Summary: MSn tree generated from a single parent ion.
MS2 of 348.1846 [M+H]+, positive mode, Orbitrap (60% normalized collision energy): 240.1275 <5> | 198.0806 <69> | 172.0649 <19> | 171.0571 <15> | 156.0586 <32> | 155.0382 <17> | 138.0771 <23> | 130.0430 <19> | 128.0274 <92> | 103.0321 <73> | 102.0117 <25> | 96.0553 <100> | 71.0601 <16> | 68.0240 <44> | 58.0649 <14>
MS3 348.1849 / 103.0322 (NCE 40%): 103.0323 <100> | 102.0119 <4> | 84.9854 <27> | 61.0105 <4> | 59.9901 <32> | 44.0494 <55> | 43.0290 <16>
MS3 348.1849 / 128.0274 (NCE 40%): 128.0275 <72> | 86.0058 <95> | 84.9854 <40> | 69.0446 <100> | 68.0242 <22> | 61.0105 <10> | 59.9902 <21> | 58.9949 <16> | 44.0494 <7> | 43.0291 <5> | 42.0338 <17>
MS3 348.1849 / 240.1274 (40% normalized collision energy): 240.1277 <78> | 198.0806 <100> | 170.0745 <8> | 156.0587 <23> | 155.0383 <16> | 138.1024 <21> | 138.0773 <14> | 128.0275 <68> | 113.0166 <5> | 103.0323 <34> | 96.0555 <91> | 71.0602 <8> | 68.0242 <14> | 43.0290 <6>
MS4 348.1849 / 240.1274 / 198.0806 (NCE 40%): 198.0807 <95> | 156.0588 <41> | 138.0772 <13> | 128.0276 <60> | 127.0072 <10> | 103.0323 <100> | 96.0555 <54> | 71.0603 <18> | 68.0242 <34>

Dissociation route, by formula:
C17H26N5OS+, minus C7H8O gives C10H18N5S+, minus C3H6 gives C7H12N5S+
Molecular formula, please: C17H25N5OS
In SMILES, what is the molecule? CCNc1nc(NC(C)C)nc(SCCOc2ccc(C)cc2)n1
